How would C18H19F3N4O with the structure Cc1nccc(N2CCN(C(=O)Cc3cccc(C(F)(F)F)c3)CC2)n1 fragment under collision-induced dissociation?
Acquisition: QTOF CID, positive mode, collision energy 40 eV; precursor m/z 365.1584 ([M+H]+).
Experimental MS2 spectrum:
110.0722 16 | 136.0876 76 | 159.0422 20 "C8H6F3+" | 177.1143 14 | 179.1298 93 | 256.0949 94 "C13H13F3NO+" | 345.1530 9 "C18H19F2N4O+" | 365.1588 100 "C18H20F3N4O+"
